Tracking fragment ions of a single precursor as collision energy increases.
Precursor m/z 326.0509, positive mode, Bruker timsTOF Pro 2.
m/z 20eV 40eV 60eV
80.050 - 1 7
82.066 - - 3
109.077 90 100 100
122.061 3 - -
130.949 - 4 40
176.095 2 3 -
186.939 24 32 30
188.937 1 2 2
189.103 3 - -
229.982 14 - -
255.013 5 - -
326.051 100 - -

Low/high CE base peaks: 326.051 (C13H17BrN3O2+) / 109.077 (C6H9N2+).
- Which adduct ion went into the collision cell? [M+H]+
- Predicted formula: C13H16BrN3O2
- Enter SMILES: Cc1cc(C(=O)N(C)Cc2cnn(C)c2C)oc1Br
